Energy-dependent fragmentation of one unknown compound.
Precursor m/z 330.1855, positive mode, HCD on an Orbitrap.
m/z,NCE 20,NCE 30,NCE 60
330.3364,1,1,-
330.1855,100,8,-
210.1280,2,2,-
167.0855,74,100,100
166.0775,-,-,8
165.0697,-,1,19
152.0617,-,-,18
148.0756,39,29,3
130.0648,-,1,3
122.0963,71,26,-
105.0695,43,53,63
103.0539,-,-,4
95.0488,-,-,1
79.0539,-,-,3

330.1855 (C23H24NO+) is most intense at low collision energy but is overtaken by 167.0855 (C13H11+) at high collision energy.
1. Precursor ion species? [M+H]+
2. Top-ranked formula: C23H23NO
3. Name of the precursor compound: 3,3-diphenyl-N-(2-phenylethyl)propanamide
4. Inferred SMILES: O=C(CC(c1ccccc1)c1ccccc1)NCCc1ccccc1
